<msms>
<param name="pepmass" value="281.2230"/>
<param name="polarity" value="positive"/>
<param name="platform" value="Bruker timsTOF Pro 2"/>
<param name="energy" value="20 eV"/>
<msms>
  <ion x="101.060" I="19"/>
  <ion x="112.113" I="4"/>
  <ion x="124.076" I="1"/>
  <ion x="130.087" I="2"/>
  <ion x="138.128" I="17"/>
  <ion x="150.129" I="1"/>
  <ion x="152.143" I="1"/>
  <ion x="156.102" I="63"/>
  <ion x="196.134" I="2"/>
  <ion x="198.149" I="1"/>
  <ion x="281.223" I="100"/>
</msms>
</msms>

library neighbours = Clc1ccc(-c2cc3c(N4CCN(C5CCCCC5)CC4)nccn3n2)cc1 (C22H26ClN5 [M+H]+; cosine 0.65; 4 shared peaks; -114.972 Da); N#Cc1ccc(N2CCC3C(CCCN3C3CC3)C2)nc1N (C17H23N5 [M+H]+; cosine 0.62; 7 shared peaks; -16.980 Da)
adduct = [M+H]+
candidate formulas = C9H28N8S (-0.1 ppm), C13H29FN2O3 (-1.8 ppm), C16H28N2O2 (+2.3 ppm), C9H25FN8O (+7.8 ppm); 5 CHNOPSFCl formulas within 10 ppm
formula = C16H28N2O2
fragments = 156.102 C8H14NO2+, 138.128 C9H16N+, 101.060 C5H9O2+
smiles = COC(=O)CCCN1CCC2C(CCCN2C2CC2)C1
name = methyl 4-(1-cyclopropyl-decahydro-1,6-naphthyridin-6-yl)butanoate
